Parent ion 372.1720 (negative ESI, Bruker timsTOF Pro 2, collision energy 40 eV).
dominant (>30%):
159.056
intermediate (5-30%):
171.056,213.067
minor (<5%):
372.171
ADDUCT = [M-H]-
NEUTRAL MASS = 373.1790
FORMULA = C23H23N3O2
FRAGMENTS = 213.067 C12H9N2O2-; 171.056 C10H7N2O-; 159.056 C9H7N2O-
SMILES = O=C(CCCc1nc2ccccc2c(=O)[nH]1)N1Cc2ccccc2C2(CC2)C1
NAME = 2-(4-{2',3'-dihydro-1'H-spiro[cyclopropane-1,4'-isoquinolin]-2'-yl}-4-oxobutyl)-3,4-dihydroquinazolin-4-one
